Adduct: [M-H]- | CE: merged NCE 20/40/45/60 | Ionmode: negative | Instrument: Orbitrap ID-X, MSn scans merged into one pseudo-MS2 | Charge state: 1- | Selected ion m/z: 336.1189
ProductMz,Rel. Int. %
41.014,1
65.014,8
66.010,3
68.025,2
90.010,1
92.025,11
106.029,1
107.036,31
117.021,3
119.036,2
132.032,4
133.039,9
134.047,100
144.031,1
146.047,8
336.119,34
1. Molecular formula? C14H14F3N7
2. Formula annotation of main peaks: 146.047 C6H4N5-, 134.047 C5H4N5-, 133.039 C5H3N5-, 132.032 C5H2N5-, 117.021 C5HN4-
3. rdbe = 10
4. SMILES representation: c12[nH]cnc1ncnc2NCc1nc(C(F)(F)F)n2c1CCCC2
